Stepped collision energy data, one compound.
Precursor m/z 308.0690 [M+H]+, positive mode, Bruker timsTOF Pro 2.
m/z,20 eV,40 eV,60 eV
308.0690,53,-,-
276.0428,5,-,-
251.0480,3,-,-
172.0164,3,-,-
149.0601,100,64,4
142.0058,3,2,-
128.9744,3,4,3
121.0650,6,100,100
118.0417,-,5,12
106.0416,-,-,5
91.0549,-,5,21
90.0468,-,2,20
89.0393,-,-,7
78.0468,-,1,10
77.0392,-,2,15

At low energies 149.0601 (C9H9O2+) dominates the spectrum; 121.0650 (C8H9O+) does so at high energies.
Candidate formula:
C15H14ClNO4
Best-matching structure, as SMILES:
o1c(Cl)ccc1C(=O)N(C)Cc1ccc(C(=O)OC)cc1
What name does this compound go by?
methyl 4-{[1-(5-chlorofuran-2-yl)-N-methylformamido]methyl}benzoate
